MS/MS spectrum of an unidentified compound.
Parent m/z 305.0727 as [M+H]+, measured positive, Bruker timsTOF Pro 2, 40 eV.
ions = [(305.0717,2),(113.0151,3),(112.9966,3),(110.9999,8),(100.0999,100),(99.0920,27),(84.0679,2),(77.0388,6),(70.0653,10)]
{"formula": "C12H17ClN2O3S", "smiles": "COc1ccc(Cl)cc1S(=O)(=O)N1CCN(C)CC1"}
